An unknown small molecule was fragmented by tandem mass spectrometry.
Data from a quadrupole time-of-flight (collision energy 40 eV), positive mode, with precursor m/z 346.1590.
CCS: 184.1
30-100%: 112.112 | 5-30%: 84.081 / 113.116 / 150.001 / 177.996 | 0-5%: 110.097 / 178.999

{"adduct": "[M+H]+", "precursor_ion": "C18H24N3O2S+", "formula": "C18H23N3O2S", "groups": "amide; tertiary amine; piperidine; furan; thiazole", "smiles": "CCN1CCC(N(C(=O)c2cnc(-c3ccco3)s2)C2CC2)CC1"}
